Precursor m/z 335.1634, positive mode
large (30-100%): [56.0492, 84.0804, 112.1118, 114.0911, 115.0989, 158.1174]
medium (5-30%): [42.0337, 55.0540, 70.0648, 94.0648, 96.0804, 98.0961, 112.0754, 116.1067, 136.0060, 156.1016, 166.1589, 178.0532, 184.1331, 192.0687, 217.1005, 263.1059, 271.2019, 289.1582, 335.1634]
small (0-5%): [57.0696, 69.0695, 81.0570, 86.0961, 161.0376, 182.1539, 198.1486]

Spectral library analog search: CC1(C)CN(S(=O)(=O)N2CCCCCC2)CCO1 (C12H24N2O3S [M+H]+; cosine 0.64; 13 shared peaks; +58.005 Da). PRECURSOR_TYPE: [M+H]+. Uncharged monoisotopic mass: 334.1562. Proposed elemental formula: C14H26N2O5S. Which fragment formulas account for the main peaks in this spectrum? 263.1059 C10H19N2O4S+, 158.1174 C8H16NO2+, 115.0989 C6H13NO+, 114.0911 C6H12NO+, 112.1118 C7H14N+, 84.0804 C5H10N+, 56.0492 C3H6N+, 55.0540 C4H7+. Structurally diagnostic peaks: 84.0804 = tetrahydropyridinium (piperidine type). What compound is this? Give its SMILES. CC1(C)CCN(S(=O)(=O)N2CCOC(C)(C)C2)C(C(=O)O)C1. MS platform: Orbitrap ID-X. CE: stepped or merged NCE 20/30/60.
